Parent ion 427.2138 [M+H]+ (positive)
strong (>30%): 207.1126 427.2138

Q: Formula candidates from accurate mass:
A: C23H27FN4O3 (-0.5 ppm), C23H30ClF3N2 (+3.7 ppm), C21H27ClN8 (+4.2 ppm); 56 CHNOPSFCl formulas within 5 ppm
Q: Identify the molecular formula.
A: C23H27FN4O3
Q: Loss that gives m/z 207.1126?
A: C12H13FN2O
Q: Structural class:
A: Organoheterocyclic compounds > Pyridopyrimidines
Q: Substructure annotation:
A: alcohol; tertiary amine; benzene ring; piperidine; pyrimidine; aryl fluoride
Q: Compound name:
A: Paliperidone
Q: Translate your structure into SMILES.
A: Cc1nc2n(c(=O)c1CCN1CCC(c3noc4cc(F)ccc34)CC1)CCCC2O
Q: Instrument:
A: Orbitrap ID-X
Q: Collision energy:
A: NCE 20%
